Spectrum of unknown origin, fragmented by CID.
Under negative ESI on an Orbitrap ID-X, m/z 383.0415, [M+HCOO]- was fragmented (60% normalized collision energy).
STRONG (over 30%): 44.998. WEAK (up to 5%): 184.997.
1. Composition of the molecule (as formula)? C16H10ClF3N2O
2. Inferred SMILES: O=C(c1nc(Cc2ccc(Cl)cc2)n2ccccc12)C(F)(F)F
